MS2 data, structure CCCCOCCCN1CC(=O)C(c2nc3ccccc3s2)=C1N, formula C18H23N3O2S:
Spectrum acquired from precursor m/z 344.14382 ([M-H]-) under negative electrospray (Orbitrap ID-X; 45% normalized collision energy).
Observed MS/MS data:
| m/z | rel. int. | ion |
|---|---|---|
| 71.05004 | 62 | C4H7O- |
| 172.01060 | 20 | C9H4N2S- |
| 173.01804 | 490 | C9H5N2S- |
| 229.03187 | 84 |  |
| 230.03973 | 999 | C11H8N3OS- |
| 270.07146 | 179 | C14H12N3OS- |
